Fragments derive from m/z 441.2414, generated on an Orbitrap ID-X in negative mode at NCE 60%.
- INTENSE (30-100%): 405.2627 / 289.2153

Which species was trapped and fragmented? [M+Cl]-. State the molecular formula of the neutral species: C24H38O5. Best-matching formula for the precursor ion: C24H38ClO5-. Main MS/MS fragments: 405.2627 C24H37O5-. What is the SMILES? CC(CCC(=O)O)C1CCC2C3C(O)CC4CC(=O)CCC4(C)C3CC(O)C12C. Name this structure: 7 alpha,12alpha-Dihydroxy-3-ketocholanic acid.
